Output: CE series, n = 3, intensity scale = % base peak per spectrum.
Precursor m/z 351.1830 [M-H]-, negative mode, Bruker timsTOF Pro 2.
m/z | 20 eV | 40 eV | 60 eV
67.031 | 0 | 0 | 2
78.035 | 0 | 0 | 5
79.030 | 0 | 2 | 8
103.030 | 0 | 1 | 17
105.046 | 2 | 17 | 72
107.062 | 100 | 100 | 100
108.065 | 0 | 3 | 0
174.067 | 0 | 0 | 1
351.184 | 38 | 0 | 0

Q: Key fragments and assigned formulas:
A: 107.062 C6H7N2-, 105.046 C6H5N2-, 103.030 C6H3N2-
Q: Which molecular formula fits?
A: C20H24N4O2
Q: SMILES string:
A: Cc1ccc(C(=O)N2CCC(NC(=O)C(C)c3cncnc3)CC2)cc1
